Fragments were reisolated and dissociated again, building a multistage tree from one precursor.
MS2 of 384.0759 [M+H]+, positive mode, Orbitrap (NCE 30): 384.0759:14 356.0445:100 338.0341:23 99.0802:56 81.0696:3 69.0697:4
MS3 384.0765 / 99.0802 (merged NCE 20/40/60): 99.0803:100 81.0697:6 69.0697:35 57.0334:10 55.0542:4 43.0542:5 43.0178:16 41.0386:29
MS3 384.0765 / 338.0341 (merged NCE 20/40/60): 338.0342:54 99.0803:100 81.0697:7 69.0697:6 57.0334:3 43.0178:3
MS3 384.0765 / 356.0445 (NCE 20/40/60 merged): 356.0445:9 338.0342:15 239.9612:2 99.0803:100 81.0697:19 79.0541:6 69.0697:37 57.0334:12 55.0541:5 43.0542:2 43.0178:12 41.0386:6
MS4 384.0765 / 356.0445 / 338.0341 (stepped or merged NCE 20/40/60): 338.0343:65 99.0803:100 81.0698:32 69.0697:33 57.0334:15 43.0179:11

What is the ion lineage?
C18H20Cl2NO4+, minus C12H9Cl2NO3 gives C6H11O+
C18H20Cl2NO4+, minus C2H6O gives C16H14Cl2NO3+
C18H20Cl2NO4+, minus C2H4 gives C16H16Cl2NO4+, minus H2O gives C16H14Cl2NO3+
Q: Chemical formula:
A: C18H19Cl2NO4
Q: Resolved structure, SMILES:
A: CCOC(=O)c1cn(CC2CCOCC2)c2cc(Cl)cc(Cl)c2c1=O
